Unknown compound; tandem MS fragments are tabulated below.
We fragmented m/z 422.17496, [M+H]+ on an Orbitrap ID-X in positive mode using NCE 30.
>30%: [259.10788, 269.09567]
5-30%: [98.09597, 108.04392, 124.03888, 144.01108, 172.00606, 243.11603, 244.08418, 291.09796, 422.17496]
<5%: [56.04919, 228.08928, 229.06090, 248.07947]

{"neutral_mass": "421.1671", "precursor_ion": "C20H28N3O5S+", "fragments": "269.09567 C12H17N2O3S+, 259.10788 C14H15N2O3+, 244.08418 C13H12N2O3+, 243.11603 C11H19N2O2S+, 172.00606 C6H6NO3S+, 144.01108 C5H6NO2S+, 108.04392 C6H6NO+, 98.09597 C6H12N+", "formula": "C20H27N3O5S", "rdbe": "9", "groups": "amide, methoxy, sulfonamide, benzene ring, piperidine", "smiles": "COc1ccc(OC)c(NC(=O)c2cc(S(=O)(=O)N3CCCC(C)C3)cn2C)c1"}
